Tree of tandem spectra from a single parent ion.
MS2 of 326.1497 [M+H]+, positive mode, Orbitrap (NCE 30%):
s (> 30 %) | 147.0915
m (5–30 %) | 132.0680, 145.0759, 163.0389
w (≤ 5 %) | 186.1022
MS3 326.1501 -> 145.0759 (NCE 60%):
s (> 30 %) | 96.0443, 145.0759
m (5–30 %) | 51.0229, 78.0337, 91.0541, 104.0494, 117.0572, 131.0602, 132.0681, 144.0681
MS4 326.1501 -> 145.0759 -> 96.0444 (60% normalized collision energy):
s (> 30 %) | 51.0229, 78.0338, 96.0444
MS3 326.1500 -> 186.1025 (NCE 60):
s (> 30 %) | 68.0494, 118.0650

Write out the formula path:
C18H20N3O3+ -(C9H11NO3)-> C9H9N2+
Molecular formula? C18H19N3O3
Deduced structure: Cc1ccnc(C(NC(=O)c2ccc(CC(=O)O)cc2)C2CC2)n1
